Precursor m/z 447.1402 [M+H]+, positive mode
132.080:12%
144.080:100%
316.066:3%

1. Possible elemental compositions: C22H26N2O4S2 (-1.1 ppm), C14H28ClFN6O3S2 (-1.7 ppm), C15H24F2N2O11 (-4.2 ppm); 146 CHNOPSFCl formulas within 5 ppm
2. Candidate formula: C22H26N2O4S2
3. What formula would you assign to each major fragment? 144.080 C10H10N+; 132.080 C9H10N+
4. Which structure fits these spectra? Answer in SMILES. CCc1ccc(S(=O)(=O)C2CS(=O)(=O)CC2NCCc2c[nH]c3ccccc23)cc1
5. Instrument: Orbitrap ID-X
6. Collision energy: NCE 30%
